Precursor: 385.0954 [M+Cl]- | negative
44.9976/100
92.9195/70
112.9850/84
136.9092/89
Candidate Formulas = C20H18N2O4 (-1.9 ppm), C20H24ClFS (-3.2 ppm), C13H18N8O2S (-3.8 ppm), C13H24ClN4O3P (-4.2 ppm); 41 CHNOPSFCl formulas within 5 ppm
Formula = C20H18N2O4
Smiles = O=C(COc1ccccc1)Nc1cccc(C(=O)NCc2ccco2)c1
Instrument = Orbitrap ID-X
Collision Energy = 60% (normalized)
